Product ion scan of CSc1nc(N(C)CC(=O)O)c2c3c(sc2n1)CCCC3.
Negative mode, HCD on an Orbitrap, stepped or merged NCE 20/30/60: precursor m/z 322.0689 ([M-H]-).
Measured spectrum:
46.9956 89.7 [CH3S-]
187.0327 44.2 [C10H7N2S-]
220.0125 8.9 [C10H8N2S2-]
221.0204 8.5 [C10H9N2S2-]
235.0360 58.9 [C11H11N2S2-]
249.0153 13.6 [C11H9N2OS2-]
278.0783 100.0 [C13H16N3S2-]
322.0681 70.7 [C14H16N3O2S2-]
